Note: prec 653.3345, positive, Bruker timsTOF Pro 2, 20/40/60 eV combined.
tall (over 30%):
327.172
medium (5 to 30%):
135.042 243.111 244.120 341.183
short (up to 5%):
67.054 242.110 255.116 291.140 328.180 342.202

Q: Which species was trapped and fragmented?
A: [2M+H]+
Q: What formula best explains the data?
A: C19H22N2O3
Q: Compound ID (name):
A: 2-methoxy-N-{4-[(oxan-4-yl)amino]phenyl}benzamide
Q: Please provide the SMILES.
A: COc1ccccc1C(=O)Nc1ccc(NC2CCOCC2)cc1
